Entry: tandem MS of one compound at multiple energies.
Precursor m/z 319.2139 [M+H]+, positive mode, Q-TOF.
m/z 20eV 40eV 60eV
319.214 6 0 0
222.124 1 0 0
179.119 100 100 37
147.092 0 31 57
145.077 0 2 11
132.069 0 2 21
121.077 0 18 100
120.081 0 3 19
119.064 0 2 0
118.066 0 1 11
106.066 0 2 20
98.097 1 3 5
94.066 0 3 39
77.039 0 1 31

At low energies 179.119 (C10H15N2O+) dominates the spectrum; 121.077 (C7H9N2+) does so at high energies.
{"fragments": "179.119 C10H15N2O+; 147.092 C9H11N2+; 145.077 C9H9N2+; 132.069 C8H8N2+; 121.077 C7H9N2+; 120.081 C8H10N+; 118.066 C8H8N+; 106.066 C7H8N+", "formula": "C17H26N4O2", "smiles": "C1CCc2cn(CCOC)nc2C1NC(=O)N1CCC=C(C)C1"}
